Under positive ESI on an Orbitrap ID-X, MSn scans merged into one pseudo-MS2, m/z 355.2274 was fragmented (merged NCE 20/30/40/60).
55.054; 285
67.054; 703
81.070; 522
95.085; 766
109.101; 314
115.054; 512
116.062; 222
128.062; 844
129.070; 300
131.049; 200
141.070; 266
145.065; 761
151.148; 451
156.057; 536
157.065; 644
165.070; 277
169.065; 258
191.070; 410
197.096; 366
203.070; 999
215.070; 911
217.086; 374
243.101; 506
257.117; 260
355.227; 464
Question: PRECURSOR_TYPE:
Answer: [M+H-2H2O]+
Question: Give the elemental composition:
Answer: C23H34O5
Question: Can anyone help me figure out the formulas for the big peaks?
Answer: 215.070 C13H11O3+, 203.070 C12H11O3+, 157.065 C11H9O+, 156.057 C11H8O+, 145.065 C10H9O+, 128.062 C10H8+, 95.085 C7H11+, 67.054 C5H7+
Question: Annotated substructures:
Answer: carboxylic acid; alcohol; benzene ring
Question: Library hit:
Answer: Treprostinil
Question: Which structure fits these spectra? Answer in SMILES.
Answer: c1ccc2c(c1OCC(=O)O)CC1CC(O)C(CCC(O)CCCCC)C1C2
